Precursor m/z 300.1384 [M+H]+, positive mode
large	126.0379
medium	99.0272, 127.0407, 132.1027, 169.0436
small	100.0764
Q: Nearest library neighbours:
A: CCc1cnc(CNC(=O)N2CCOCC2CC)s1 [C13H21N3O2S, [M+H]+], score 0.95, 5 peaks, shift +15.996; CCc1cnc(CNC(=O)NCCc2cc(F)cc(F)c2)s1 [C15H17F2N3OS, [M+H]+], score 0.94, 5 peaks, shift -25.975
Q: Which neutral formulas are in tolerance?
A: C8H16F3N7O2 (-2.1 ppm), C13H21N3O3S (+2.5 ppm), C9H20F2N5O2P (-3.8 ppm), C9H21N3O8 (-5.8 ppm), C13H24ClF2NS (+8.4 ppm); 30 CHNOPSFCl formulas within 10 ppm
Q: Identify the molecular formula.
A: C13H21N3O3S
Q: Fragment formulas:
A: 169.0436 C7H9N2OS+; 132.1027 C6H14NO2+; 126.0379 C6H8NS+; 100.0764 C5H10NO+
Q: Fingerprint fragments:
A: 100.0764 = methylene-morpholinium
Q: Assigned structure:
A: CCc1cnc(CNC(=O)N2CCOC(COC)C2)s1
Q: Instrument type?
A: Bruker timsTOF Pro 2
Q: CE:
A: 40 eV
Q: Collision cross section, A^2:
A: 172.1
